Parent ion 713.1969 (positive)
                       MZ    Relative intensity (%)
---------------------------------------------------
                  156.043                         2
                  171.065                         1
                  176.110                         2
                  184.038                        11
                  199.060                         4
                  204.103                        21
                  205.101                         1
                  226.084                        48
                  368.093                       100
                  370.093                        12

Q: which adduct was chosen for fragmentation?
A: [2M+Na]+
Q: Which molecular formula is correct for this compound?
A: C18H19NO4S
Q: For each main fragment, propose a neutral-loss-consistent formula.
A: 368.093 C18H19NNaO4S+, 226.084 C12H13NNaO2+, 184.038 C9H7NNaO2+
Q: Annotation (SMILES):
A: O=C(Nc1ccccc1CS(=O)(=O)c1ccccc1)C1CCCO1
Q: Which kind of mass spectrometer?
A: Bruker timsTOF Pro 2
Q: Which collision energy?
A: 60 eV
Q: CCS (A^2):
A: 251.9
